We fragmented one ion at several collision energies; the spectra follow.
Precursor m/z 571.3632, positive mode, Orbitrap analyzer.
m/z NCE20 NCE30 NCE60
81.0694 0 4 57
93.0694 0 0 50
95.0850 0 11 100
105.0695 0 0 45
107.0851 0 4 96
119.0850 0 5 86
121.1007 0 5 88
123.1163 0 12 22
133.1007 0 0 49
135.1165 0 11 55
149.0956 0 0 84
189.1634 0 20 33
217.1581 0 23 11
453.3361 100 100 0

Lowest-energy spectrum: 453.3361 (C30H45O3+) on top. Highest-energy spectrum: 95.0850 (C7H11+) on top.
Adduct	[M+H]+
Fragments	453.3361 C30H45O3+, 217.1581 C15H21O+, 189.1634 C14H21+, 149.0956 C10H13O+, 135.1165 C10H15+, 133.1007 C10H13+, 123.1163 C9H15+, 121.1007 C9H13+
Formula	C34H50O7
Class	Triterpenoids
Name	carbenoxolone
Smiles	CC1(C(=O)O)CCC2(C)CCC3(C)C(=CC(=O)C4C5(C)CCC(OC(=O)CCC(=O)O)C(C)(C)C5CCC43C)C2C1
